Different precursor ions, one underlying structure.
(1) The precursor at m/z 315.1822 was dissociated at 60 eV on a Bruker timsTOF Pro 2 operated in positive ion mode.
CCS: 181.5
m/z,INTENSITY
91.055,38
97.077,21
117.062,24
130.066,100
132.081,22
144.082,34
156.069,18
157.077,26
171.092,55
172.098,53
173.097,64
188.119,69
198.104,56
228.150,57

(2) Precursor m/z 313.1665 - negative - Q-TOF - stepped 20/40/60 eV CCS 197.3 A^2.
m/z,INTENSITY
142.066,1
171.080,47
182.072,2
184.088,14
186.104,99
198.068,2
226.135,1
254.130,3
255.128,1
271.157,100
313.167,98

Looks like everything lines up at 314.1749 from 315.1822 as [M+H]+; 314.1738 from 313.1665 as [M-H]- neutral.
Formula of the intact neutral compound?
C17H22N4O2
What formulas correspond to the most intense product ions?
from the [M-H]- precursor, 271.157 C15H19N4O-, 186.104 C11H12N3-, 184.088 C11H10N3-
Putative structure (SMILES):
CC(=O)NC(C)(C)C(=O)Nc1cc(-c2ccccc2C)nn1C
